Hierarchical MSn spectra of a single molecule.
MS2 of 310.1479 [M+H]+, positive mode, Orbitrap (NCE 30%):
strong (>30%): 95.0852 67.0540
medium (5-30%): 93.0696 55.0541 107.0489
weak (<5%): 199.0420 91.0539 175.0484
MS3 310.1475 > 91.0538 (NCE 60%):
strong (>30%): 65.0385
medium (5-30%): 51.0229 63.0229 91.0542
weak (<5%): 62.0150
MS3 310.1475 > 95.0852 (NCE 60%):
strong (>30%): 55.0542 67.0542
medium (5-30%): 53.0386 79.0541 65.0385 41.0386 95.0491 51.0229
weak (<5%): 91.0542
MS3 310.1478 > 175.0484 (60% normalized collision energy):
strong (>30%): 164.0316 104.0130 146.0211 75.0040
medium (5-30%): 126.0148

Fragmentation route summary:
C16H24NO3S+ -(C9H17NO3S)-> C7H7+
C16H24NO3S+ -(C9H13NO3S)-> C7H11+
1. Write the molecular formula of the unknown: C16H23NO3S
2. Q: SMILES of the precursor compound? O=S(=O)(CCO)c1ccc(CNC2CCC23CCC3)cc1
